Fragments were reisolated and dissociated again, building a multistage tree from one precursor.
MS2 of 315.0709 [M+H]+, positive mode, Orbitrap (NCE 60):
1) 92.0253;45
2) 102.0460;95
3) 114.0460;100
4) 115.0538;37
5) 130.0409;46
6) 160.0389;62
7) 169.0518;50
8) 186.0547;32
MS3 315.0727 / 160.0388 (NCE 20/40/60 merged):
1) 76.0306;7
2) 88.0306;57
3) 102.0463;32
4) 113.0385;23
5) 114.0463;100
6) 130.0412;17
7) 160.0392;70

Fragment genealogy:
C14H11N4O5+, minus C5H5N3O3 gives C9H6NO2+
1. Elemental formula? C14H10N4O5
2. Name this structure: dantrolene
3. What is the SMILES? O=C1CN(N=Cc2ccc(-c3ccc([N+](=O)[O-])cc3)o2)C(=O)N1
